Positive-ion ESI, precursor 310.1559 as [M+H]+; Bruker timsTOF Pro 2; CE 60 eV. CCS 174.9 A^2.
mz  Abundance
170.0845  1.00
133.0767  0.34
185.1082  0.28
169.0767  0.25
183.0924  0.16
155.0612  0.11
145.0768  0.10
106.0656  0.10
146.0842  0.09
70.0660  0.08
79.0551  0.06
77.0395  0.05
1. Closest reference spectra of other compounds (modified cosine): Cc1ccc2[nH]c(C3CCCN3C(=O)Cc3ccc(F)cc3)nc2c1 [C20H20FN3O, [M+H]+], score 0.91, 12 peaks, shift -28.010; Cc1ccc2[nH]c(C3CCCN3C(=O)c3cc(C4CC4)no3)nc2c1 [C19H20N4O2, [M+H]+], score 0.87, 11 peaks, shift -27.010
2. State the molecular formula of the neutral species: C18H19N3O2
3. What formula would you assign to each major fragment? 185.1082 C12H13N2+, 170.0845 C11H10N2+, 133.0767 C8H9N2+
4. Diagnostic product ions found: 77.0395 = phenyl; 70.0660 = pyrrolinium (proline/pyrrolidine immonium)
5. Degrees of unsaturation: 11
6. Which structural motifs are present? amide; benzene ring; pyrrolidine; furan; imidazole
7. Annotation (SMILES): c1(C)ccc2[nH]c(C3CCCN3C(=O)Cc3ccoc3)nc2c1
